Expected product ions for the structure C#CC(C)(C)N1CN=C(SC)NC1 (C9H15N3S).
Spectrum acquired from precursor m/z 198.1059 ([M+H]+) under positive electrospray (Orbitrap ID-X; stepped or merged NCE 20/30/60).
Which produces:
tall (>30%): 61.010 103.032. medium (5-30%): 74.006 96.081. short (<5%): 67.054 198.106.
